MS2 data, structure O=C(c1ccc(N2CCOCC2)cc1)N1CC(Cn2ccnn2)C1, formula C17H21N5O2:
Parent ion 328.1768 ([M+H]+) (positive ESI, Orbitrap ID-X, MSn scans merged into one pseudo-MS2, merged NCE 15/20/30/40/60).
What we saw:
190.086 , 1.00
328.176 , 0.26
91.054 , 0.19
118.065 , 0.06
117.057 , 0.06
79.054 , 0.06
104.049 , 0.05
77.038 , 0.05
